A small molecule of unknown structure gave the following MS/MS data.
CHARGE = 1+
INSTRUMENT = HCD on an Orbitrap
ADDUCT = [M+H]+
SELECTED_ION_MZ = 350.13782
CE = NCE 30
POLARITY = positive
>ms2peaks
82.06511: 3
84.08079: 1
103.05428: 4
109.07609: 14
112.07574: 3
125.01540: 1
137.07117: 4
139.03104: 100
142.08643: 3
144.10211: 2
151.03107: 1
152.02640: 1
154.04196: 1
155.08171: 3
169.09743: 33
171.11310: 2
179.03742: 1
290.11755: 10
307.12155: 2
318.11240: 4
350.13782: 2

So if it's [M+H]+, the molecule itself is 350.13782 - 1.0073 = 349.1305 Da.
formula_candidates=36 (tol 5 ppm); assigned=C16H20ClN5O2; error=0.0 ppm; rdbe=9
Assigned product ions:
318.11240 C15H17ClN5O+, loss of methanol (CH4O)
290.11755 C14H17ClN5+, loss of C2H4O2
142.08643 C7H12NO2+, loss of C9H9ClN4
139.03104 C8H8Cl+, loss of C8H13N5O2
103.05428 C8H7+, loss of C8H14ClN5O2
82.06511 C5H8N+, loss of C11H13ClN4O2
Cleavage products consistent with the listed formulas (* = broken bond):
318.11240 *C(=O)C1CCN(c2nnnn2CCc2ccc(Cl)cc2)CC1
290.11755 *C1CCN(c2nnnn2CCc2ccc(Cl)cc2)CC1
142.08643 *N1CCC(C(=O)OC)CC1
139.03104 *CCc1ccc(Cl)cc1
Assigned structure c1cc(Cl)ccc1CCn1nnnc1N1CCC(C(=O)OC)CC1; molecular formula C16H20ClN5O2.
